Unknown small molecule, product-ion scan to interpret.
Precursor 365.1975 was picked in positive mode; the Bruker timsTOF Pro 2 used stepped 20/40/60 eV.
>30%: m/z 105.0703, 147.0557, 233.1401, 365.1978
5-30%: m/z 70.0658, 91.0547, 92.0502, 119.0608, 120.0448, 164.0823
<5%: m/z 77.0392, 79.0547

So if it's [M+H]+, the molecule itself is 365.1975 - 1.0073 = 364.1902 Da.
Formula: C21H24N4O2, +0.8 ppm, RDBE 12 (one of 49 candidates at 10 ppm).
Taking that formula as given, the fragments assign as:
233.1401 C12H17N4O+, loss of C9H8O
147.0557 C8H7N2O+, loss of C13H18N2O
119.0608 C7H7N2+, loss of C14H18N2O2
105.0703 C8H9+, loss of C13H16N4O2
92.0502 C6H6N+, loss of C15H19N3O2
91.0547 C7H7+, loss of C14H18N4O2; benzyl/tropylium
70.0658 C4H8N+, loss of C17H17N3O2; pyrrolinium (proline/pyrrolidine immonium)
Bond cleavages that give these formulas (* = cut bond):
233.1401 *N1CCC(NC(=O)c2cncnc2C2CC2)C1
147.0557 *C(=O)c1cncnc1C1CC1
119.0608 *c1cncnc1C1CC1
105.0703 *CCc1ccccc1
In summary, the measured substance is O=C(NC1CCN(C(=O)CCc2ccccc2)C1)c1cncnc1C1CC1, of composition C21H24N4O2.
